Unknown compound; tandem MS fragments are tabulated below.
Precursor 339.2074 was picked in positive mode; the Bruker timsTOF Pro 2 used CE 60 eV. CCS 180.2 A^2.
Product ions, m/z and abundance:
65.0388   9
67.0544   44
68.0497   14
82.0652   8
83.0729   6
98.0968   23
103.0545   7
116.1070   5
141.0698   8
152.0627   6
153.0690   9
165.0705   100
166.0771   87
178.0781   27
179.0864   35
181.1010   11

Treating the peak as [M+H]+ leaves a neutral of 339.2074 - 1.0073 = 338.2001 Da.
Mass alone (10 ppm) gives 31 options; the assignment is C21H26N2O2, error +2.1 ppm, RDBE 10.
Product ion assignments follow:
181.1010 C14H13+, loss of C7H14N2O2
179.0864 C14H11+, loss of C7H16N2O2
178.0781 C14H10+, loss of C7H17N2O2
166.0771 C13H10+, loss of C8H17N2O2
165.0705 C13H9+, loss of C8H18N2O2
153.0690 C12H9+, loss of C9H18N2O2
98.0968 C6H12N+, loss of C15H15NO2
68.0497 C4H6N+, loss of C17H21NO2
67.0544 C5H7+, loss of C16H20N2O2
Fragment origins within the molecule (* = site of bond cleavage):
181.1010 *CCc1cccc(-c2ccccc2)c1
179.0864 *CCc1cccc(-c2ccccc2)c1
166.0771 *Cc1cccc(-c2ccccc2)c1
165.0705 *Cc1cccc(-c2ccccc2)c1
Record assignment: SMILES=CN(CC1CC(O)C1)C(=O)NCCc1cccc(-c2ccccc2)c1; formula=C21H26N2O2
